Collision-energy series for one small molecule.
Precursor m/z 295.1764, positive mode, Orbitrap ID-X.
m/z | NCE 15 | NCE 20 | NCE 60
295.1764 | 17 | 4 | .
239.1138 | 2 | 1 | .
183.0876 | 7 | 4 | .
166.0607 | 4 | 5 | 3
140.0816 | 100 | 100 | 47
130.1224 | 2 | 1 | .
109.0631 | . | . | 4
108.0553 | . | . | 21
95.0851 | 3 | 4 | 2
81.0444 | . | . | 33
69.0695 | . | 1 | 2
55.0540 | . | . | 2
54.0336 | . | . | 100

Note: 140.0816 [C6H10N3O+] is the top peak at low CE, replaced by 54.0336 [C3H4N+] once the energy is high.
PRECURSOR_TYPE: [M+H]+. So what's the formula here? C14H22N4O3. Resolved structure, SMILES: COCc1cc(NC(=O)NC2CCOC(C)(C)C2)ncn1.
